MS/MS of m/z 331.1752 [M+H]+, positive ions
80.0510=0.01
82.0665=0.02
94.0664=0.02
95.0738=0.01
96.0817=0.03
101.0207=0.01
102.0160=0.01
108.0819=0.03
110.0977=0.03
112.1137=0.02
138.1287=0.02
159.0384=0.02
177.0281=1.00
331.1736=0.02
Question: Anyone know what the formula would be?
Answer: C15H21F3N4O
Question: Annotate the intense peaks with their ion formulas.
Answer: 177.0281 C6H4F3N2O+, 110.0977 C7H12N+, 96.0817 C6H10N+
Question: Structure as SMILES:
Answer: CN1CCC2(CC1)CCN(C(=O)c1cc(C(F)(F)F)nn1C)C2
Question: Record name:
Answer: 8-methyl-2-[1-methyl-3-(trifluoromethyl)-1H-pyrazole-5-carbonyl]-2,8-diazaspiro[4.5]decane
Question: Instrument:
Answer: Bruker timsTOF Pro 2
Question: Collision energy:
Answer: 60 eV
Question: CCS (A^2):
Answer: 202.2
